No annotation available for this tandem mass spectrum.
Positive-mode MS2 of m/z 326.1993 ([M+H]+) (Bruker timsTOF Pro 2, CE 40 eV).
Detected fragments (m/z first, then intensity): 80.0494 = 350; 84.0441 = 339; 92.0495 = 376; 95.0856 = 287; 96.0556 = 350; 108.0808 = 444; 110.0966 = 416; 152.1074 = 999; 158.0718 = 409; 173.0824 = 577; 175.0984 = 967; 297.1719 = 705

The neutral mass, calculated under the [M+H]+ assumption, is 326.1993 - 1.0073 = 325.1920 Da.
Within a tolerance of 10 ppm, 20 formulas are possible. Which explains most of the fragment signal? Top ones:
C17H28ClN3O -0.2 ppm, 93%
C16H28N3O2P +0.3 ppm, 93%
C18H23N5O +5.4 ppm, 100%
The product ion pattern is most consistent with C18H23N5O (mass error +5.4 ppm, RDBE 10).
Reading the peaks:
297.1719 C17H21N4O+, loss of CH3N
175.0984 C9H11N4+, loss of C9H13NO
173.0824 C9H9N4+, loss of C9H15NO
158.0718 C9H8N3+, loss of C9H16N2O
152.1074 C9H14NO+, loss of C9H10N4
110.0966 C7H12N+, loss of C11H12N4O
108.0808 C7H10N+, loss of C11H14N4O
96.0556 C4H6N3+, loss of C14H18N2O
92.0495 C6H6N+, loss of C12H18N4O
Interpreted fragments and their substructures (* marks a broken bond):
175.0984 *Nc1cnn(Cc2ccncc2)c1
173.0824 *Nc1cnn(Cc2ccncc2)c1
158.0718 *c1cnn(Cc2ccncc2)c1
152.1074 *C(=O)C1CC1C1CCNCC1
Pretty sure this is O=C(Nc1cnn(Cc2ccncc2)c1)C1CC1C1CCNCC1 - formula checks out as C18H23N5O.
The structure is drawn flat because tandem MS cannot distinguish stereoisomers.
